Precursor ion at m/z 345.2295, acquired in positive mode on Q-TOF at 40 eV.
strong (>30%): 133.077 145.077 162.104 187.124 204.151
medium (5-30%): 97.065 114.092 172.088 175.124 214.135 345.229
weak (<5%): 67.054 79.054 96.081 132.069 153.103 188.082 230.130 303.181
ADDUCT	[M+H]+
NEUTRAL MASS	344.2212
PRECURSOR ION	C19H29N4O2+
FRAGMENTS	204.151 C12H18N3+, 187.124 C12H15N2+, 162.104 C9H12N3+, 145.077 C9H9N2+, 133.077 C8H9N2+
FORMULA	C19H28N4O2
RDBE	8
GROUPS	amide, primary amine, benzene ring, imidazole
SMILES	CC(C)n1c(CCNC(=O)C(N)C2CCOCC2)nc2ccccc21
